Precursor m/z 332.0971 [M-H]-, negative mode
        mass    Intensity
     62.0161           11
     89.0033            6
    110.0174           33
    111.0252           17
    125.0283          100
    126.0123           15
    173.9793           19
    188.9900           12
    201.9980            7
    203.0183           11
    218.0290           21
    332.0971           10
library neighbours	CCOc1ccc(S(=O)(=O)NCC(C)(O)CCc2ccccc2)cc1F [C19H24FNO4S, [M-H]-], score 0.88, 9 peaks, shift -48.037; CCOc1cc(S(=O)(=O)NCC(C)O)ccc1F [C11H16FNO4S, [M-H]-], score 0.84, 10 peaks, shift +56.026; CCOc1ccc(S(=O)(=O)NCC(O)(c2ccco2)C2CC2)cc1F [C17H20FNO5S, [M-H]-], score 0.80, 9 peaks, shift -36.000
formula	C14H20FNO5S
groups	alcohol; sulfonamide; benzene ring; aryl fluoride
smiles	N(CC1(O)CCOCC1)S(=O)(=O)c1ccc(OCC)c(F)c1
instrument	Orbitrap ID-X, MSn scans merged into one pseudo-MS2
collision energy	NCE 20/40/45/60 merged
